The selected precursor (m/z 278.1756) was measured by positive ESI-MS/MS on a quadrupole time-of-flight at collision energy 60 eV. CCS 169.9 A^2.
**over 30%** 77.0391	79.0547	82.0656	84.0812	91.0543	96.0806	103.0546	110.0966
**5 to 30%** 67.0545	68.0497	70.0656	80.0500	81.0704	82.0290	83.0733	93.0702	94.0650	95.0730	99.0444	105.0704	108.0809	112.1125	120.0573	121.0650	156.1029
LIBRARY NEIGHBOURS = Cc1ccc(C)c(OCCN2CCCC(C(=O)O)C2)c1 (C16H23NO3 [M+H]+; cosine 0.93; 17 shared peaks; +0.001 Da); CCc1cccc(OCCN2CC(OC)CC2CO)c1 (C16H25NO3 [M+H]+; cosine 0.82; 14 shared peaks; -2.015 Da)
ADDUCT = [M+H]+
FORMULA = C16H23NO3
FRAGMENTS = 110.0966 C7H12N+, 103.0546 C8H7+, 96.0806 C6H10N+, 82.0656 C5H8N+, 77.0391 C6H5+
SMILES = c1(OCCN2CCCC(C(=O)O)C2)cccc(CC)c1
